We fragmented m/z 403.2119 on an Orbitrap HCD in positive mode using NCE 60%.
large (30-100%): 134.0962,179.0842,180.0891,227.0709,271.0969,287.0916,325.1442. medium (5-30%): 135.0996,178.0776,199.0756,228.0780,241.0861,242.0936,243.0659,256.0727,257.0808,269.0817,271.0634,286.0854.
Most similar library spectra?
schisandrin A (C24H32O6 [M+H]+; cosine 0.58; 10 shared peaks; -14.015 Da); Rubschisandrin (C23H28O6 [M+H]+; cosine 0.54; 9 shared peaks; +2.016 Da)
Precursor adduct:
[M+H]+
What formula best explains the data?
C23H30O6
Exercise: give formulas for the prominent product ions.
325.1442 C20H21O4+; 287.0916 C16H15O5+; 271.0969 C16H15O4+; 269.0817 C16H13O4+; 241.0861 C15H13O3+
Number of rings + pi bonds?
9
Natural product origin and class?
Shikimates and Phenylpropanoids > Lignans > Dibenzocyclooctadienes lignans
Suggested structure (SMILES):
COc1cc2c(c(O)c1OC)-c1c(cc(OC)c(OC)c1OC)CC(C)C(C)C2
Which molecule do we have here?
Schisanhenol
Reported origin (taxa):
Schisandra chinensis, Schisandra sphenanthera, Schisandra rubriflora and others
